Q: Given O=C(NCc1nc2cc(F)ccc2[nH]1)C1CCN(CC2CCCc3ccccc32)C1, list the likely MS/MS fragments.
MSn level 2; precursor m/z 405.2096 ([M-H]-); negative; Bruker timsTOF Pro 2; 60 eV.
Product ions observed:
+++ (>30%): 164.062, 135.037, 162.047, 218.074, 148.044
++ (5-30%): 165.046, 273.117, 70.030
+ (<5%): 232.090
